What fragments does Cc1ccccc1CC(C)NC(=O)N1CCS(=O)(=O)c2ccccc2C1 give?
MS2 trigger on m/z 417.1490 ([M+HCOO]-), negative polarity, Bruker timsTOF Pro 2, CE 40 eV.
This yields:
130.067 [10] C9H8N-
132.082 [96] C9H10N-
196.044 [100] C9H10NO2S-
Collision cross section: 192.1
